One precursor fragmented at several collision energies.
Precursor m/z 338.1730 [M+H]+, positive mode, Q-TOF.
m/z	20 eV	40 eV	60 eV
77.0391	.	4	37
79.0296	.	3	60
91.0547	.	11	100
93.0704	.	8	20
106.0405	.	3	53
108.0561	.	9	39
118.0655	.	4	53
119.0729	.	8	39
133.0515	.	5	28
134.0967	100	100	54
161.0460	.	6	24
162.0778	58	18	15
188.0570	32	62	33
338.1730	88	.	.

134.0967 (C9H12N+) dominates at low energy and 91.0547 (C7H7+) at high energy.
1. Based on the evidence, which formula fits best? C17H19N7O
2. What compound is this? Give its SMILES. CN(C)c1cccc(CNC(=O)Nc2cnn(-c3ncccn3)c2)c1
